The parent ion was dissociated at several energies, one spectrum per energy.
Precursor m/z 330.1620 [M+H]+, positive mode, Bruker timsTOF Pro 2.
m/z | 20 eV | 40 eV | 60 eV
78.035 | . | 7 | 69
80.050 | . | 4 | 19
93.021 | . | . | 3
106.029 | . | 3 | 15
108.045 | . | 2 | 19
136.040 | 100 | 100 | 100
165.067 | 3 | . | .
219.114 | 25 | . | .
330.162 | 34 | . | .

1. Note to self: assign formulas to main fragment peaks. 219.114 C12H15N2O2+; 136.040 C7H6NO2+
2. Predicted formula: C18H20FN3O2
3. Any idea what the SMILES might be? COc1ncccc1C(=O)N1CCC(Nc2ccc(F)cc2)CC1
